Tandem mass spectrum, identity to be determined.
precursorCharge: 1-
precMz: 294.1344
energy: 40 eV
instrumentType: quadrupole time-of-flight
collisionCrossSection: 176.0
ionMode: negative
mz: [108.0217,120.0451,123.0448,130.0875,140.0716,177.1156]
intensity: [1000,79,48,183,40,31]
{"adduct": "[M-H]-", "neutral_mass": "295.1420", "fragments": "140.0716 C7H10NO2-; 130.0875 C6H12NO2-; 123.0448 C7H7O2-; 120.0451 C7H6NO-; 108.0217 C6H4O2-", "formula": "C15H21NO5", "groups": "carboxylic acid; amide; methoxy; benzene ring", "smiles": "COc1ccc(OCC(=O)NC(CC(C)C)C(=O)O)cc1"}
